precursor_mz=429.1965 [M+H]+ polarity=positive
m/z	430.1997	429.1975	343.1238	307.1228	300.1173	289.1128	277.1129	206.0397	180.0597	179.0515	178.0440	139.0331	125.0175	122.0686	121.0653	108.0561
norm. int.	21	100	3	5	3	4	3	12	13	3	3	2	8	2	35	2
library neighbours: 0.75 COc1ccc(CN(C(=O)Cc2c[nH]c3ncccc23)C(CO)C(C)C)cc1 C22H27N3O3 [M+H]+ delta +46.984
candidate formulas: C22H28N4O3S (+2.4 ppm), C20H25FN8S (-3.4 ppm), C21H33Cl2F3O (+7.4 ppm), C14H27F3N8O2S (-8.8 ppm), C18H29F4N2O3P (+9.4 ppm); 145 CHNOPSFCl formulas within 10 ppm
formula: C22H28N4O3S
smiles: COc1ccc(CN(C(=O)c2sc(-c3cnn(C)c3)nc2C)C(CO)C(C)C)cc1
instrument: Bruker timsTOF Pro 2
collision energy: stepped 20/40/60 eV
ccs: 206.0
